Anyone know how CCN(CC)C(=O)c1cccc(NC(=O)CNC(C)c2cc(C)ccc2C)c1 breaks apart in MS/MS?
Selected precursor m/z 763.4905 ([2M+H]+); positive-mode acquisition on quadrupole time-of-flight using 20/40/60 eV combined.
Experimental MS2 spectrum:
mid (5–30 %): 177.0667 [C9H9N2O2+]	133.1019 [C10H13+]	193.1343 [C11H17N2O+]	763.4947
high (> 30 %): 250.1559 [C13H20N3O2+]	382.2502 [C23H32N3O2+]
Ion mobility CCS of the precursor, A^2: 285.7
